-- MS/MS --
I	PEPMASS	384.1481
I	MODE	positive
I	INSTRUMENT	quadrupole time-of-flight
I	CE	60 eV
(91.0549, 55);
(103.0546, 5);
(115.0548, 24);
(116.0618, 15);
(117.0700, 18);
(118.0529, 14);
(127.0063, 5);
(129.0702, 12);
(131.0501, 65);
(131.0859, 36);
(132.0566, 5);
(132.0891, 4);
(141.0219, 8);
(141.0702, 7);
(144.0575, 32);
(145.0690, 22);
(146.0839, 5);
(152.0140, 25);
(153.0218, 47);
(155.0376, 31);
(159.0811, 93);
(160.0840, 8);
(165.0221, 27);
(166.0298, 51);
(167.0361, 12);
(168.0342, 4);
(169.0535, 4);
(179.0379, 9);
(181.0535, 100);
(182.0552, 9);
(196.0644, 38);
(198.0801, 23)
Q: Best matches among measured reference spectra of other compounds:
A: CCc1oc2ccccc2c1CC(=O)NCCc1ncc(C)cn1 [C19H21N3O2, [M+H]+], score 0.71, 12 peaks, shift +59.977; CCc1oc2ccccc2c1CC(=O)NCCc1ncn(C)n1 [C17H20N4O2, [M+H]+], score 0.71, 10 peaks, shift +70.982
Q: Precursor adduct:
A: [M+H]+
Q: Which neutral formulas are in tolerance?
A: C21H22ClN3O2 (+2.0 ppm), C13H23ClF5N3O2 (+2.4 ppm), C11H25F4N5OS2 (-7.4 ppm), C12H21F3N7O2P (-10.0 ppm); 98 CHNOPSFCl formulas within 10 ppm
Q: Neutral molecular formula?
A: C21H22ClN3O2
Q: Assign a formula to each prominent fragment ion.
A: 181.0535 C9H10ClN2+, 159.0811 C11H11O+, 131.0501 C9H7O+
Q: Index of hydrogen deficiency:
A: 12
Q: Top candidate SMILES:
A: CCc1oc2ccccc2c1CC(=O)N1CCC(c2ncc(Cl)cn2)CC1
